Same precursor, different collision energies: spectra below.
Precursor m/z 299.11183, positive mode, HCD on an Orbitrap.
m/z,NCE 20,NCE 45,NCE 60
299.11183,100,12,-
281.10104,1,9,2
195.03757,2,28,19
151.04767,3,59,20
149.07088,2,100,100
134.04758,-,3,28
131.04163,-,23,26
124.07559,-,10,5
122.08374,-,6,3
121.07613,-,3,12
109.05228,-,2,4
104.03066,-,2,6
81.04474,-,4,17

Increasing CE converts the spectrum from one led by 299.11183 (C13H14F3N4O+) to one led by 149.07088 (C8H9N2O+).
1. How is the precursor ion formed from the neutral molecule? [M+H]+
2. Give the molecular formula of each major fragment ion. 151.04767 C5H6F3N2+, 149.07088 C8H9N2O+, 134.04758 C7H6N2O+, 131.04163 C5H5F2N2+, 121.07613 C7H9N2+, 81.04474 C4H5N2+
3. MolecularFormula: C13H13F3N4O
4. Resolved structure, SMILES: C(C)c1ccncc1NC(=O)c1ccn(CC(F)(F)F)n1
